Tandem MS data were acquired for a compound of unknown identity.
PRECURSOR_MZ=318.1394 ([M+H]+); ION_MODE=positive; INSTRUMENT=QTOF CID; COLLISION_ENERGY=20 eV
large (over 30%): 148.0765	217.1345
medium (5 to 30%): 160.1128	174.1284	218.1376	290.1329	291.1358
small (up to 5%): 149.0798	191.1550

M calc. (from [M+H]+): 318.1394 - 1.0073 = 317.1321 Da
Q: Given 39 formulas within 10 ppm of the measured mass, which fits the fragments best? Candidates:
C12H20FN5O2S -0.2 ppm, 97%
C10H22F2N3O4P +1.7 ppm, 97%
C9H18F3N5O4 +3.3 ppm, 97%
C15H19N5OS +3.4 ppm, 96%
C12H17F2N5O3 +6.9 ppm, 97%
The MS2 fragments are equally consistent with C15H19N5OS and with C9H18F3N5O4; C15H19N5OS is the formula (+3.4 ppm, RDBE 9).
Product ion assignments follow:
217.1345 C13H17N2O+, loss of C2H3N3S
191.1550 C12H19N2+, loss of C3HN3OS
174.1284 C12H16N+, loss of C3H4N4OS
160.1128 C11H14N+, loss of C4H6N4OS
Our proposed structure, c1c(C2CCCN2C(=O)Nc2cnns2)cccc1N(C)C, matches the formula C15H19N5OS.
